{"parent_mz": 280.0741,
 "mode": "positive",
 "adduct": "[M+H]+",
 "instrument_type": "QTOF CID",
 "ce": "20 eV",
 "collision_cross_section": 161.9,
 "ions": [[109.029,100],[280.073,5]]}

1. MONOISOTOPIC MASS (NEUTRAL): 279.0662
2. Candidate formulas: C7H13F4N3O2S (+1.3 ppm), C14H14ClNO3 (+2.2 ppm), C8H16ClF2NO5 (-6.0 ppm); 40 CHNOPSFCl formulas within 10 ppm
3. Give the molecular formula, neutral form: C14H14ClNO3
4. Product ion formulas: 109.029 C6H5O2+
5. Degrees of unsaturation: 8
6. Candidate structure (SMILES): COc1cc(Cl)c(C)cc1NC(=O)c1ccc(C)o1
